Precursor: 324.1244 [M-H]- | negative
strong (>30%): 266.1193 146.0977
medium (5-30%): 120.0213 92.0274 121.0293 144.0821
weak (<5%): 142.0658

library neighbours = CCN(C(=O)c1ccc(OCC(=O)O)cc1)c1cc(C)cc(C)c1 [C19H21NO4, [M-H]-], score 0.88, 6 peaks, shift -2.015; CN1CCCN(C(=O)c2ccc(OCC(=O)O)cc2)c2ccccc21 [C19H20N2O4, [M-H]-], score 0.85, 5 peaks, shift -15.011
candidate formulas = C19H19NO4 (+0.8 ppm), C17H21F2NOS (+1.5 ppm), C19H20ClN3 (-8.9 ppm), C16H23NO4S (-9.5 ppm); 46 CHNOPSFCl formulas within 10 ppm
formula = C19H19NO4
precursor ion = C19H18NO4-
smiles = C1CCN(C(=O)c2ccc(OCC(=O)O)cc2)c2cccc(C)c21
instrument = Bruker timsTOF Pro 2
collision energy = 40 eV
ccs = 187.1
